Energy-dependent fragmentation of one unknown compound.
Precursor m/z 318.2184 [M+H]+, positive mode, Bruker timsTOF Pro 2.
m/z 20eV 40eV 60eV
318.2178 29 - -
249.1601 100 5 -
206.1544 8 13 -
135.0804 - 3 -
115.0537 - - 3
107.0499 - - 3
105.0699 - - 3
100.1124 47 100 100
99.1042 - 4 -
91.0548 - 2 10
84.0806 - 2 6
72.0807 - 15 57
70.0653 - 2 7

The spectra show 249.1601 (C14H21N2O2+) as the strongest signal at low energy, with 100.1124 (C6H14N+) taking its place at high energy.
- What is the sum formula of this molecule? C18H27N3O2
- Resolved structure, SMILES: C=C1CN(C(=O)NCc2ccccc2OCCN(CC)CC)C1
